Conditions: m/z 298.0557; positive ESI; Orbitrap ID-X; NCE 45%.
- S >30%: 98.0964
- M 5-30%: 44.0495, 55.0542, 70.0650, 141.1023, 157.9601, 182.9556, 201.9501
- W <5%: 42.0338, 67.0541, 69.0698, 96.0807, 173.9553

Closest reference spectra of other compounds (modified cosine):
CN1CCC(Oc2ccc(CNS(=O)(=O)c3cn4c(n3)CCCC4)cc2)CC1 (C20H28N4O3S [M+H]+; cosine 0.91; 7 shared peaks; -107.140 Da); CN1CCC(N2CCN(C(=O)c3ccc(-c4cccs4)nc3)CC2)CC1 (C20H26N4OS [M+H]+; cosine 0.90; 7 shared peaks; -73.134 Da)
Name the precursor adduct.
[M+H]+
How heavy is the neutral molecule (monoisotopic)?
297.0477
State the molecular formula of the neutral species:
C12H16BrN3O
Assigned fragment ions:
98.0964 C6H12N+, 70.0650 C4H8N+, 55.0542 C4H7+
Deduced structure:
CN1CCC(NC(=O)c2ncccc2Br)CC1
